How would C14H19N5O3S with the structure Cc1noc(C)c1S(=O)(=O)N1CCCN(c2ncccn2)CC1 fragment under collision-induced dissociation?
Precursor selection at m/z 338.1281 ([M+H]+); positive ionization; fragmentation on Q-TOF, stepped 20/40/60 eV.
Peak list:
68.0498:4.0 <C4H6N+> / 79.0292:3.6 <C4H3N2+> / 82.0653:8.3 <C5H8N+> / 83.0730:6.3 <C5H9N+> / 95.0606:2.3 <C5H7N2+> / 96.0560:14.0 <C4H6N3+> / 97.0635:5.2 / 108.0560:9.3 <C5H6N3+> / 110.0716:9.2 <C5H8N3+> / 117.9962:3.9 <C3H4NO2S+> / 120.0561:8.5 <C6H6N3+> / 122.0718:20.0 <C6H8N3+> / 134.0719:10.8 <C7H8N3+> / 136.0873:8.8 <C7H10N3+> / 148.0875:3.9 <C8H10N3+> / 160.0065:5.3 <C5H6NO3S+> / 177.1138:5.2 <C9H13N4+> / 338.1289:100.0 <C14H20N5O3S+>
